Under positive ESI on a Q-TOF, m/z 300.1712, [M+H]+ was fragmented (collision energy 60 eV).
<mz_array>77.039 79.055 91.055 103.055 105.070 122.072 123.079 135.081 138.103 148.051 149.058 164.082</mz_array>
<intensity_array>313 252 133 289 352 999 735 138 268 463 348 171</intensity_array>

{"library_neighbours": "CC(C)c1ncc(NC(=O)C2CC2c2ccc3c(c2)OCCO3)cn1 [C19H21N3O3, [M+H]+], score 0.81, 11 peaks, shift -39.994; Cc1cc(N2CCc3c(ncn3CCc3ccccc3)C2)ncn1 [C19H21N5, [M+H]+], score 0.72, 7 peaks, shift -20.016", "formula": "C17H21N3O2", "fragments": "148.051 C7H6N3O+, 123.079 C8H11O+, 122.072 C6H8N3+", "rdbe": "9", "smiles": "COc1cccc(C(C)C(=O)Nc2cnc(C(C)C)nc2)c1"}
